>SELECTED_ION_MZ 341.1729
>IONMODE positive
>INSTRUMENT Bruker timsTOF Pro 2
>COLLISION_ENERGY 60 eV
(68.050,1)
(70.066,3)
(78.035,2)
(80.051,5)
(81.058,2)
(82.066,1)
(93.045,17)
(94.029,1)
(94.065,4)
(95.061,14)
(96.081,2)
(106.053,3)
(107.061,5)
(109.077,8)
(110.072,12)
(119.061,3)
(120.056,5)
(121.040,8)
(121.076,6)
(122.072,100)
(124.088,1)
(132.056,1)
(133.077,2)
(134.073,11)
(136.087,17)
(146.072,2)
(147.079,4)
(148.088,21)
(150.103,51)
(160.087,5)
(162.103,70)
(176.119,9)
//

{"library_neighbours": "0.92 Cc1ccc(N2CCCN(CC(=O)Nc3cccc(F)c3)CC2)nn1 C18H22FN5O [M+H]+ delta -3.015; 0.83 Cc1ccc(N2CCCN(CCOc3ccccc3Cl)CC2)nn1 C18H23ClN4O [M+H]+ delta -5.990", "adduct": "[M+H]+", "formula": "C17H20N6O2", "fragments": "162.103 C9H12N3+; 150.103 C8H12N3+; 122.072 C6H8N3+", "smiles": "Cc1ccc(N2CCCN(Cc3nc(-c4ccoc4)no3)CC2)nn1", "name": "1-{[3-(furan-3-yl)-1,2,4-oxadiazol-5-yl]methyl}-4-(6-methylpyridazin-3-yl)-1,4-diazepane"}
